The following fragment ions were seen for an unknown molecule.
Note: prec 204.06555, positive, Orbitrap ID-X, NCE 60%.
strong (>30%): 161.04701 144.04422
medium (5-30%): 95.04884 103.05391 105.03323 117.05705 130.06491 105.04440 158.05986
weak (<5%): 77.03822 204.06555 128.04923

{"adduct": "[M+H]+", "formula": "C11H9NO3", "smiles": "O=C(O)Cc1cc(-c2ccccc2)on1"}
